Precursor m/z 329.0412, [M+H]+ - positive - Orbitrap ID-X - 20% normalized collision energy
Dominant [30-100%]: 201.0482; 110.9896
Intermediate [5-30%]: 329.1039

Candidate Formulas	C16H12N2O2S2 (-0.3 ppm), C10H11F3N2O5S (-0.5 ppm), C14H6F2N6S (-1.1 ppm), C15H12Cl2F2N2 (-1.9 ppm), C13H13O8P (-2.7 ppm); 58 CHNOPSFCl formulas within 5 ppm
Formula	C16H12N2O2S2
Fragments	201.0482 C11H9N2S+; 110.9896 C5H3OS+
Rdbe	12
Smiles	O=C(Nc1ccccc1NC(=O)c1cccs1)c1cccs1
